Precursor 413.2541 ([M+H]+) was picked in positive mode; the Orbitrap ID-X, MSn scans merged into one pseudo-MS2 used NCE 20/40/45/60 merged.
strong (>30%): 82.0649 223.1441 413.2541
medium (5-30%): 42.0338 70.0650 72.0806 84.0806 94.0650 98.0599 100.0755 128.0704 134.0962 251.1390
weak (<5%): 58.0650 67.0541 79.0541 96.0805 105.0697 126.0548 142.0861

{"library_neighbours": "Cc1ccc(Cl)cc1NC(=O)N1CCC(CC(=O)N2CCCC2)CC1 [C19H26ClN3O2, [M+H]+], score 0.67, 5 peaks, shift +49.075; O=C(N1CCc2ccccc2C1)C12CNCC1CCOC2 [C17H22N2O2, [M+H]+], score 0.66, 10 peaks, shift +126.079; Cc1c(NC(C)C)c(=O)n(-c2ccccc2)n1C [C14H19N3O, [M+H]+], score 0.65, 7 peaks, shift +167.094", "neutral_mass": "412.2474", "formula": "C23H32N4O3", "groups": "amide; lactam; tertiary amine; aniline nitrogen; benzene ring; piperidine; piperazine", "smiles": "CN1CC2(CC3CCC(C2)N3CC(=O)N2CCN(c3ccccc3)CC2)OCC1=O"}
